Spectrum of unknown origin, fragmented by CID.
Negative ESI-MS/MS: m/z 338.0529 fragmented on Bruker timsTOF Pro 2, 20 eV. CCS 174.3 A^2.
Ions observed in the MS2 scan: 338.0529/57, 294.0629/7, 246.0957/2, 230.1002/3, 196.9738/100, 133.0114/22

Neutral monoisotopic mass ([M-H]-): 338.0529 + 1.0073 = 339.0602 Da
The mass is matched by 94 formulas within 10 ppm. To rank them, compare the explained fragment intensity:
C7H19ClFN5O3S2 0.0 ppm, 98%
C15H17NO4S2 +0.8 ppm, 98%
C7H17Cl2F2N7S -2.8 ppm, 94%
C12H18FNO5S2 -2.6 ppm, 92%
C10H18ClN5O2S2 +3.3 ppm, 92%
Rather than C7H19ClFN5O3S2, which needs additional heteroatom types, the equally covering C15H17NO4S2 is selected (+0.8 ppm, RDBE 8).
Annotated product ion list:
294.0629 C14H16NO2S2-, loss of carbon dioxide (CO2)
196.9738 C8H5O2S2-, loss of C7H11NO2
133.0114 C8H5S-, loss of C7H11NO4S
Likely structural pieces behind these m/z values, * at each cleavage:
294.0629 *C1C(C)CCCN1S(=O)(=O)c1csc2ccccc12
196.9738 *S(=O)(=O)c1csc2ccccc12
133.0114 *c1csc2ccccc12
The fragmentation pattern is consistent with CC1CCCN(S(=O)(=O)c2csc3ccccc23)C1C(=O)O, formula C15H17NO4S2.
